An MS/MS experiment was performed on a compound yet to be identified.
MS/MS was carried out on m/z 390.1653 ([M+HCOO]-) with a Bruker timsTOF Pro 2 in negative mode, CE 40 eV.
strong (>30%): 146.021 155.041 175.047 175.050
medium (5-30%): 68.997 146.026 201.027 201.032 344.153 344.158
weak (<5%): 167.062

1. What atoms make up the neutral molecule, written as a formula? C16H22F3N3O2
2. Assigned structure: C(=O)(NCc1cccc(C(F)(F)F)n1)NCC1CCOC(C)(C)C1
